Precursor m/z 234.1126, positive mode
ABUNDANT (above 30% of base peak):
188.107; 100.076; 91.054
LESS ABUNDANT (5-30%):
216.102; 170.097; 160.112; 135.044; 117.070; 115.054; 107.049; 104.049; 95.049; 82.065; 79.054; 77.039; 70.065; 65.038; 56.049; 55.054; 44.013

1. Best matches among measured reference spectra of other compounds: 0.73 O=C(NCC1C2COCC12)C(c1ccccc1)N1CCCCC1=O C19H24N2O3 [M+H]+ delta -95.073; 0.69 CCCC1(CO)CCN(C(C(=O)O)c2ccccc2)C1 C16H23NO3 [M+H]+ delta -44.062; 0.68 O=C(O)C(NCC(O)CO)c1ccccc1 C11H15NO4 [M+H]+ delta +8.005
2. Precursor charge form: [M+H]+
3. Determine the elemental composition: C13H15NO3
4. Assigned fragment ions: 188.107 C12H14NO+, 160.112 C11H14N+, 117.070 C9H9+, 100.076 C5H10NO+, 91.054 C7H7+, 82.065 C5H8N+, 79.054 C6H7+, 55.054 C4H7+
5. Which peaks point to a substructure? 91.054 = benzyl/tropylium
6. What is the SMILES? O=C(O)C(c1ccccc1)N1CCCCC1=O
7. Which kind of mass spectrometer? Orbitrap ID-X, MSn scans merged into one pseudo-MS2
8. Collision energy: merged NCE 15/20/30/40/60
